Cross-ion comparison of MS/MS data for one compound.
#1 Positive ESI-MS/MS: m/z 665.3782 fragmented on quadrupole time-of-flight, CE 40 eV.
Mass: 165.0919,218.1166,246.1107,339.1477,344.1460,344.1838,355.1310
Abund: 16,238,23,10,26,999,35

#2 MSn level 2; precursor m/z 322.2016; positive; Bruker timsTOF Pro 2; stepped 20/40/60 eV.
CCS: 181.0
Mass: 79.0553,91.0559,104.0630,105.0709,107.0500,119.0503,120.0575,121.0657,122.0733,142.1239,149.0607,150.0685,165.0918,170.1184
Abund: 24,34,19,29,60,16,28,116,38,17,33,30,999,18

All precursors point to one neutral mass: 321.1945 from 665.3782 as [2M+Na]+, 321.1943 from 322.2016 as [M+H]+.
formula	C18H27NO4
fragments	from the [2M+Na]+ precursor, 344.1838 C18H27NNaO4+, 218.1166 C13H16NO2+
smiles	COc1cc(C)c(CN(C)C(=O)C2(O)CCCCC2)cc1OC
